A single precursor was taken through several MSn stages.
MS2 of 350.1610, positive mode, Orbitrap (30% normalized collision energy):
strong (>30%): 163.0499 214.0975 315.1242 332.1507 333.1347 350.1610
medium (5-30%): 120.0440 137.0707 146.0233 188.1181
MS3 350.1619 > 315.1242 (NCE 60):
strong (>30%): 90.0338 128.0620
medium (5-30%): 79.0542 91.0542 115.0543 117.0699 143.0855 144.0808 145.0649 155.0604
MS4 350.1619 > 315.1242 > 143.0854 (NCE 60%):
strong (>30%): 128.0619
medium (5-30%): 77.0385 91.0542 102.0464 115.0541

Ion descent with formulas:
C19H20N5O2+ -(H5NO)-> C19H15N4O+
Question: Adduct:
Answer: [M+H]+
Question: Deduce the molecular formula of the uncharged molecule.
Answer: C19H19N5O2
Question: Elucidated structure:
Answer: Cc1cc(C)cc(-c2cc(NC(=O)c3ccc(NC(N)=O)cc3)n[nH]2)c1
